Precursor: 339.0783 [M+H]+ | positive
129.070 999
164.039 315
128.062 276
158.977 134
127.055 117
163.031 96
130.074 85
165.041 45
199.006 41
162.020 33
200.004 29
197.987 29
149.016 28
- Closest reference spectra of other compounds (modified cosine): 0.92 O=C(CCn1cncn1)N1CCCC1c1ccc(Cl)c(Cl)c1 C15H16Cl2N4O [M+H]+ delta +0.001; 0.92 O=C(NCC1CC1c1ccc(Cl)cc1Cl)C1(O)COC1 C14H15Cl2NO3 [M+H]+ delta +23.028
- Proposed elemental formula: C15H16Cl2N4O
- Main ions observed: 164.039 C10H9Cl+, 158.977 C7H5Cl2+, 129.070 C10H9+, 128.062 C10H8+, 127.055 C10H7+
- Functional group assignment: amide, benzene ring, aryl chloride
- Canonical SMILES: CC1c2cc(Cl)c(Cl)cc2CCN1C(=O)CCn1ccnn1
- Instrument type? Bruker timsTOF Pro 2
- Collision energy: 60 eV
- Collision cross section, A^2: 183.7
